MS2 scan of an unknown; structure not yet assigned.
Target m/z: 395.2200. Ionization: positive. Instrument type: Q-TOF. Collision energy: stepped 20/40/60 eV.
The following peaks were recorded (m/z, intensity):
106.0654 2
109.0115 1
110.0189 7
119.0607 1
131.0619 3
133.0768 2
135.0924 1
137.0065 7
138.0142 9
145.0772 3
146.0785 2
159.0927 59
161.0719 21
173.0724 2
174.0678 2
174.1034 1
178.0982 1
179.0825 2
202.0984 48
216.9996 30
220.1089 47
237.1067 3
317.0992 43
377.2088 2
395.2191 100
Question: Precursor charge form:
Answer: [M+H]+
Question: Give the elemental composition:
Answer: C21H26N6O2
Question: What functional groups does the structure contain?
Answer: amide; benzene ring; imidazole; pyrazole
Question: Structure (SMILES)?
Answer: C1(CNC(C)=O)CCn2ncc(C(=O)NCCc3nc4ccccc4n3C)c2C1
